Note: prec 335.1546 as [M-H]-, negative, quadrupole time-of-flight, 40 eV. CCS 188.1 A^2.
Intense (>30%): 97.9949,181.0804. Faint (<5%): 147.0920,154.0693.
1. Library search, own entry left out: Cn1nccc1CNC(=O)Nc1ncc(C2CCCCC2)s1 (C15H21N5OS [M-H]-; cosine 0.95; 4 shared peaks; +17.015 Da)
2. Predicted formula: C16H24N4O2S
3. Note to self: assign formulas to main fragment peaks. 181.0804 C9H13N2S-, 154.0693 C8H12NS-, 97.9949 C3H2N2S-
4. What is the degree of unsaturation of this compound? 7
5. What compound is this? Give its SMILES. NC(=O)CC1CC(NC(=O)Nc2ncc(C3CCCCC3)s2)C1
